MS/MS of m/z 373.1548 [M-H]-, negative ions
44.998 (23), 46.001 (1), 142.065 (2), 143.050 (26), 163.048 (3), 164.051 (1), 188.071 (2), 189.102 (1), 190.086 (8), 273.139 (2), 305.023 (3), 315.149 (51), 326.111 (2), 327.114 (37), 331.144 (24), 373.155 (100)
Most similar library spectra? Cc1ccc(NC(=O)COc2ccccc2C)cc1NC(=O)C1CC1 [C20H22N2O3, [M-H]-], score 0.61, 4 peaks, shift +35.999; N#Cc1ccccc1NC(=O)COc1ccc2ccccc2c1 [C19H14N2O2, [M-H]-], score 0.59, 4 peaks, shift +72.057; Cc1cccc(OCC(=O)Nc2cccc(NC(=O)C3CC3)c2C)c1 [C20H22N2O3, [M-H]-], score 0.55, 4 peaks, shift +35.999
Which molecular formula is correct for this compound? C23H22N2O3
Hydrogen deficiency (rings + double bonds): 14
Which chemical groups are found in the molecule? amide; benzene ring
2D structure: c1cc(NC(=O)COc2ccc3ccccc3c2)cc2c1CCCN2C(C)=O
MS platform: Orbitrap ID-X
Collision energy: NCE 20%
